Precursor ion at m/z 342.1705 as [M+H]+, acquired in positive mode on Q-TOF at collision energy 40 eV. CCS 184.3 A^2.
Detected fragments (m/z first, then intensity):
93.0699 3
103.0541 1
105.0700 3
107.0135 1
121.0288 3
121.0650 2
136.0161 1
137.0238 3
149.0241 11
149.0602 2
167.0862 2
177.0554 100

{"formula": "C20H23NO4", "smiles": "CCOCc1ccccc1CNC(=O)c1ccc2c(c1)OCCCO2"}
